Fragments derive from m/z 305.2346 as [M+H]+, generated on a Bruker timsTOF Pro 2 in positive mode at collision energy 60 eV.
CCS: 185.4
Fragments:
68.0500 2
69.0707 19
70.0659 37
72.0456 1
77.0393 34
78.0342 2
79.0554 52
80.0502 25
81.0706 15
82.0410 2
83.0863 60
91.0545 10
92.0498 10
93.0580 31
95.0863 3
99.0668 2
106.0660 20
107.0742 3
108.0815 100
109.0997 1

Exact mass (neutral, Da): 304.2263
What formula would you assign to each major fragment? 108.0815 C7H10N+, 83.0863 C6H11+, 79.0554 C6H7+, 77.0393 C6H5+, 70.0659 C4H8N+
Peak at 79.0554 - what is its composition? C6H7+
Determine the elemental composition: C17H28N4O
Substructures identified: amide
Identify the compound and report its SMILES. CC1CC(C(=O)NCc2cn(C3CCC3)nn2)CC(C)(C)C1
